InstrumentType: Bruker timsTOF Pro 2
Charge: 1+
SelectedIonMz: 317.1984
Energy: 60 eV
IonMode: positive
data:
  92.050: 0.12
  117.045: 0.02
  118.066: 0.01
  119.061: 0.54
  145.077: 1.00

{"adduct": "[M+H]+", "formula": "C17H24N4O2", "smiles": "c1c(C)ccc2nc(CNC(=O)N3CC(C)OC(C)(C)C3)cn12"}
